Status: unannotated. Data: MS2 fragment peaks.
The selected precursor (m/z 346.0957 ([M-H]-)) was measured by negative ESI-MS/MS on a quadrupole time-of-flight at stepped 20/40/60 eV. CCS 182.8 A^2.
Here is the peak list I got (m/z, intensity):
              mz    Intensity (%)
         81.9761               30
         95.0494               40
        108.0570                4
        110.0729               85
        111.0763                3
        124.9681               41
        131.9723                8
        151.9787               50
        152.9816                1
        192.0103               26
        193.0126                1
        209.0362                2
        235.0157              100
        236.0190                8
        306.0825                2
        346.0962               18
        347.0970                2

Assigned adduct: [M-H]-. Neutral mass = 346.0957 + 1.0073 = 347.1030 Da.
Mass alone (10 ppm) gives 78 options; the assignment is C13H16F3N5OS, error +0.6 ppm, RDBE 7.
Peak-by-peak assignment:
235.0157 C8H6F3N2OS-, loss of C5H9N3
192.0103 C7H5F3NS-, loss of C6H10N4O
151.9787 C4HF3NS-, loss of C9H14N4O
110.0729 C5H8N3-, loss of C8H7F3N2OS
81.9761 C3NS-, loss of C10H15F3N4O
The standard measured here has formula C13H16F3N5OS and structure CCC(NC(=O)Nc1cc(C)nn1C)c1nc(C(F)(F)F)cs1.
